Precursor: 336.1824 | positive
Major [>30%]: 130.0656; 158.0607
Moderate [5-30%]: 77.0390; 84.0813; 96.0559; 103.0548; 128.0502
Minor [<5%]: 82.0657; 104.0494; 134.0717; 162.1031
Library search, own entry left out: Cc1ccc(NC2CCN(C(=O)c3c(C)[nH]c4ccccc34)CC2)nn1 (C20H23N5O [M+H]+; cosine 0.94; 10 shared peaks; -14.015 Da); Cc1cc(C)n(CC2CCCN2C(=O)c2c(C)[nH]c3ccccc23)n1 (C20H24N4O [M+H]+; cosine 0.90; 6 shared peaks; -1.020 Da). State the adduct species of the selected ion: [M+H]+. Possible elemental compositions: C13H26ClF4N3 (0.0 ppm), C19H21N5O (+1.5 ppm), C11H22F5N5O (+2.0 ppm), C15H29NO5S (-4.5 ppm), C18H25NO5 (+5.5 ppm); 28 CHNOPSFCl formulas within 10 ppm. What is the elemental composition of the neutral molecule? C19H21N5O. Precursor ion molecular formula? C19H22N5O+. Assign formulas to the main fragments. 158.0607 C10H8NO+, 130.0656 C9H8N+, 96.0559 C4H6N3+, 84.0813 C5H10N+, 77.0390 C6H5+. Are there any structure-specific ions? 130.0656 = indolylmethyl (quinolinium), 84.0813 = tetrahydropyridinium (piperidine type), 77.0390 = phenyl. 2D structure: Cc1[nH]c2ccccc2c1C(=O)N1CCC(Nc2cccnn2)CC1. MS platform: Bruker timsTOF Pro 2. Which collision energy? 60 eV. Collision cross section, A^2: 178.4.
